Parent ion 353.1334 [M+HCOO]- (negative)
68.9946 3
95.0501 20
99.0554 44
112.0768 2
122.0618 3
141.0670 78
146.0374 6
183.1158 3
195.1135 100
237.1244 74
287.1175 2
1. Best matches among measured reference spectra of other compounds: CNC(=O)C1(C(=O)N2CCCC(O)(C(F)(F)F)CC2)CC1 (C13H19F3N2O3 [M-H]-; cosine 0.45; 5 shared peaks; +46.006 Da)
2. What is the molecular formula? C13H19F3N2O3
3. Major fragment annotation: 237.1244 C12H17N2O3-, 195.1135 C10H15N2O2-, 141.0670 C6H9N2O2-
4. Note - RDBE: 4
5. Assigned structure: CC(=O)N1CC(C(=O)N2CCCC(O)(C(F)(F)F)CC2)C1
6. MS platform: Bruker timsTOF Pro 2
7. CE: 40 eV
8. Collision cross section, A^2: 174.9
